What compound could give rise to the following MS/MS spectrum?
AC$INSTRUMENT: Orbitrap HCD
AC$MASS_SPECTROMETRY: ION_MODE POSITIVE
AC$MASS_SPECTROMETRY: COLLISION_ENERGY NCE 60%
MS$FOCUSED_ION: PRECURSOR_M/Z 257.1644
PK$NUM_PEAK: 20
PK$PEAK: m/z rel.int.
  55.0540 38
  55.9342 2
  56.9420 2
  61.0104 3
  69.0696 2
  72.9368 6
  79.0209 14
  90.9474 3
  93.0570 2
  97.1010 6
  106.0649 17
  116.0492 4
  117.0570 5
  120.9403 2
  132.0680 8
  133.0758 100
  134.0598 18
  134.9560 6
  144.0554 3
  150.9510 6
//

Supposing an [M+H]+ ion, M works out to 257.1644 - 1.0073 = 256.1571 Da.
At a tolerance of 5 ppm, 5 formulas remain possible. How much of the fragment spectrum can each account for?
C6H18F2N8O -0.2 ppm, 71%
C16H20N2O -1.7 ppm, 81%
C11H20F4N2 +3.4 ppm, 20%
C9H17FN8 +4.3 ppm, 72%
Looks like C16H20N2O is the answer: fragments fit, -1.7 ppm, RDBE 8.
Assigned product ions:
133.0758 C8H9N2+, loss of C8H12O
132.0680 C8H8N2+, loss of C8H13O
117.0570 C8H7N+, loss of C8H14NO
116.0492 C8H6N+, loss of C8H15NO
106.0649 C7H8N+, loss of C9H13NO
97.1010 C7H13+, loss of C9H8N2O
55.0540 C4H7+, loss of C12H14N2O
Fragment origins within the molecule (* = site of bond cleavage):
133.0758 *Nc1cccc2[nH]ccc12
132.0680 *Nc1cccc2[nH]ccc12
117.0570 *c1cccc2[nH]ccc12
116.0492 *c1cccc2[nH]ccc12
Structure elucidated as O=C(CC1CCCCC1)Nc1cccc2[nH]ccc12; its formula is C16H20N2O.
